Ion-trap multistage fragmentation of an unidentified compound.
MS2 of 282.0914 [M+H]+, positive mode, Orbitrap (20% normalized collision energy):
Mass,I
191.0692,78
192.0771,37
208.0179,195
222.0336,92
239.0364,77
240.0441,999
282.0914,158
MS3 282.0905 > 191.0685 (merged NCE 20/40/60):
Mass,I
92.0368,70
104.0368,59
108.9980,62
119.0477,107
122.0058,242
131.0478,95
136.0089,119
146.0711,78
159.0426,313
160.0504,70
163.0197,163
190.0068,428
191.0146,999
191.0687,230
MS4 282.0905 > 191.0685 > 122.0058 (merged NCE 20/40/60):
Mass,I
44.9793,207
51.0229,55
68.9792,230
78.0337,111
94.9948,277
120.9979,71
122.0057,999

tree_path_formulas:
C12H16N3O3S+ -(C3H7OS)-> C9H9N3O2+
1. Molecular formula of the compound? C12H15N3O3S
2. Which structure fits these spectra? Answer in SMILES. CCC[S+]([O-])c1ccc2nc(NC(=O)OC)[nH]c2c1
3. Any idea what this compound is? Ricobendazole
4. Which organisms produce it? Penicillium solitum
